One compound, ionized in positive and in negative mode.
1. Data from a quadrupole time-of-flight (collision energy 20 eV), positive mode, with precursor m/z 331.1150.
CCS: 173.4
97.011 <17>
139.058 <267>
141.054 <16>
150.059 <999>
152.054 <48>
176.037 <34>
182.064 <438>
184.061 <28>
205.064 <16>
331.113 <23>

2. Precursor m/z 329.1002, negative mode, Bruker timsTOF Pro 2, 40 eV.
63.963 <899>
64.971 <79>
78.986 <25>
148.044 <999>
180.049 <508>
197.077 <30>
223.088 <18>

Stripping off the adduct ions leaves 330.1077 from 331.1150 as [M+H]+; 330.1075 from 329.1002 as [M-H]-.
Formula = C14H22N2O3S2
Fragments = from the [M+H]+ precursor, 182.064 C9H12NOS+, 176.037 C6H10NO3S+, 152.054 C8H10NS+, 150.059 C5H12NO2S+, 139.058 C8H11S+
Smiles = CC1CN(C(=O)NCC(C)(C)c2cccs2)CCS1(=O)=O
